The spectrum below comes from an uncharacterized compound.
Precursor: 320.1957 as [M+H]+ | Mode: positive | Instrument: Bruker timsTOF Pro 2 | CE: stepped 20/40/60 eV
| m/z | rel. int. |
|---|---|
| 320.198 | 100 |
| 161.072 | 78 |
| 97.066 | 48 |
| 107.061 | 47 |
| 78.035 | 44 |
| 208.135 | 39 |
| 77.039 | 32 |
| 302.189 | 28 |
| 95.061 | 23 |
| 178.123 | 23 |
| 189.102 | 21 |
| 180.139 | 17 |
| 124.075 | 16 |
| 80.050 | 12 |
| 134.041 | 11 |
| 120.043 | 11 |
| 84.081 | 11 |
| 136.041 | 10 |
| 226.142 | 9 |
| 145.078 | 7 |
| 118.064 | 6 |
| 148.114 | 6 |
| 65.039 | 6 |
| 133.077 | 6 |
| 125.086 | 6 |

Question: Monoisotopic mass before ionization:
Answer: 319.1896
Question: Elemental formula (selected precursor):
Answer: C17H26N3O3+
Question: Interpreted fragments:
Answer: 161.072 C9H9N2O+, 107.061 C6H7N2+, 97.066 C6H9O+
Question: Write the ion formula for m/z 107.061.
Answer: C6H7N2+
Question: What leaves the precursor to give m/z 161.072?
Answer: C8H17NO2
Question: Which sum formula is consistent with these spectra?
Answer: C17H25N3O3
Question: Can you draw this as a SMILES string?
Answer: O=C(Nc1ccccn1)C1CCCN(CC2(O)CCOCC2)C1
